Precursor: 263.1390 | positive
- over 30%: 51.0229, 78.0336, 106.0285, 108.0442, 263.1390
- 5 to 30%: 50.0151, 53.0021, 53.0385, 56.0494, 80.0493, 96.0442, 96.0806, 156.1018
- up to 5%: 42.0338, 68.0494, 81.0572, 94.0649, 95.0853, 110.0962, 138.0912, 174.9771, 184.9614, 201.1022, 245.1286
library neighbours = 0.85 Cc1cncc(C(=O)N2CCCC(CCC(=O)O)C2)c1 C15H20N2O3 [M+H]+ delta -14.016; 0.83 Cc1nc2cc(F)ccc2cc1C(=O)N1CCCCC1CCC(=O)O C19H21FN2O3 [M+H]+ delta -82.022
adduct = [M+H]+
formula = C14H18N2O3
fragments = 156.1018 C8H14NO2+, 108.0442 C6H6NO+, 106.0285 C6H4NO+, 96.0806 C6H10N+, 80.0493 C5H6N+, 78.0336 C5H4N+, 53.0385 C4H5+, 51.0229 C4H3+
groups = carboxylic acid, amide, pyridine, piperidine
smiles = O=C(O)CCC1CCCN(C(=O)c2cccnc2)C1
instrument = Orbitrap ID-X, MSn scans merged into one pseudo-MS2
collision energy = merged NCE 20/30/40/45/60
